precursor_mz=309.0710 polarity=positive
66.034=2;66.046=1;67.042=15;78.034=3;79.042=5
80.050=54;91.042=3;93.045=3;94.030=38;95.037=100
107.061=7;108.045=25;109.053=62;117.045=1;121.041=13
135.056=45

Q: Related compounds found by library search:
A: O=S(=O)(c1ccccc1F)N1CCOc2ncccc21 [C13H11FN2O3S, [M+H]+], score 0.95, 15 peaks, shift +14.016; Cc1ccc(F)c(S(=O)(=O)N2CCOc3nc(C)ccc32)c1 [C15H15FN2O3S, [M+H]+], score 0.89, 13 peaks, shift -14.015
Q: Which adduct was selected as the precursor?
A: [M+H]+
Q: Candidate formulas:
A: C14H13FN2O3S (+2.1 ppm), C11H20ClF3S2 (-3.2 ppm), C14H16N2O2S2 (-5.2 ppm); 75 CHNOPSFCl formulas within 10 ppm
Q: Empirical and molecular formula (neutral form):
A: C14H13FN2O3S
Q: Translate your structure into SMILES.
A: Cc1ccc(F)cc1S(=O)(=O)N1CCOc2ncccc21
Q: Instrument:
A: Bruker timsTOF Pro 2
Q: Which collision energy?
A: 60 eV
Q: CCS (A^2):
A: 163.0
